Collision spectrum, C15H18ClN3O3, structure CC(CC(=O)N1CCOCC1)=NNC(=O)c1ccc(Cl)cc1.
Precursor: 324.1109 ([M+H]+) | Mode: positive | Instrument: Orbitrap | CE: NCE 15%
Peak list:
{(88.075,88) [C4H10NO+] (138.994,60) [C7H4ClO+] (168.113,4) [C8H14N3O+] (237.043,100) [C11H10ClN2O2+]}
